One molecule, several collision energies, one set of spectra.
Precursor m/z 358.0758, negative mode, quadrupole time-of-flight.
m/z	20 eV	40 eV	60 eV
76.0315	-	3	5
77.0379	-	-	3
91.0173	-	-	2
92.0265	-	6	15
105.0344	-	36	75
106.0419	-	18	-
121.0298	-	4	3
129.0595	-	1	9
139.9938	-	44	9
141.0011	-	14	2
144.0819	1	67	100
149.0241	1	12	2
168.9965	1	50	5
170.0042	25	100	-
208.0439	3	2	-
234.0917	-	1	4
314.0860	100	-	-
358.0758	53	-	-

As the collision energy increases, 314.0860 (C17H16NO3S-) gives way to 144.0819 (C10H10N-) as the dominant ion.
- By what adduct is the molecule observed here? [M-H]-
- Note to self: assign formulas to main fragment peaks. 314.0860 C17H16NO3S-; 170.0042 C7H6O3S-; 168.9965 C7H5O3S-; 149.0241 C8H5O3-; 144.0819 C10H10N-; 141.0011 C6H5O2S-; 139.9938 C6H4O2S-; 106.0419 C7H6O-
- From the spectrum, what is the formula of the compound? C18H17NO5S
- Structure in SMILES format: COc1cc(C(=O)O)ccc1S(=O)(=O)N1CC2(CC2)c2ccccc21
